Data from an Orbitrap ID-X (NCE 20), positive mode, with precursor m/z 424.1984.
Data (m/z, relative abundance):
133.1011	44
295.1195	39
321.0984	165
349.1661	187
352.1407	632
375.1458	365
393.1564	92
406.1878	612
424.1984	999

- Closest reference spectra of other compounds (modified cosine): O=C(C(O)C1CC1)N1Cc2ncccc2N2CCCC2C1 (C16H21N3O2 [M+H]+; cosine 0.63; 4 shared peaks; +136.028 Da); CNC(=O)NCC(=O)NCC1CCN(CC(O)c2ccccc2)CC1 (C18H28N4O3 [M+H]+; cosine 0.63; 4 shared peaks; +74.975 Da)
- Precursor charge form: [M+H]+
- Formula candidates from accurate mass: C11H30FN7O7S (-0.1 ppm), C22H25N5O4 (+1.1 ppm), C25H24F3N3 (-2.6 ppm), C12H32ClFN7O4P (-3.5 ppm), C19H31F2NO5S (+4.8 ppm); 60 CHNOPSFCl formulas within 5 ppm
- Candidate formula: C22H25N5O4
- Top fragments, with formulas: 406.1878 C22H24N5O3+; 393.1564 C21H21N4O4+; 375.1458 C21H19N4O3+; 352.1407 C18H18N5O3+; 349.1661 C20H21N4O2+; 321.0984 C17H13N4O3+; 295.1195 C16H15N4O2+
- Which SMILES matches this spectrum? CNC(=O)Nc1cc(Oc2cncc(C)c2)c(-c2ccc(OCC(C)(C)O)nc2)cn1
